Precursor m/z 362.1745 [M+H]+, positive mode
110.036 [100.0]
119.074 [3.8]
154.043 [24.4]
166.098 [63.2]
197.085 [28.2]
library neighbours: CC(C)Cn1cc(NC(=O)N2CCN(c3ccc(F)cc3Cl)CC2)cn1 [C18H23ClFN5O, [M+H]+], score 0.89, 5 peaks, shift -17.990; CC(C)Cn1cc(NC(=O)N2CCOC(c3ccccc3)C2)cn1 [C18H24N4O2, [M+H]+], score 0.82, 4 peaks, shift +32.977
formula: C18H24ClN5O
fragments: 197.085 C10H14ClN2+, 166.098 C8H12N3O+, 154.043 C8H9ClN+, 119.074 C8H9N+, 110.036 C4H4N3O+
smiles: N1(c2ccccc2Cl)CCN(C(=O)Nc2cnn(CC(C)C)c2)CC1
instrument: Bruker timsTOF Pro 2
collision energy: 40 eV
ccs: 199.2
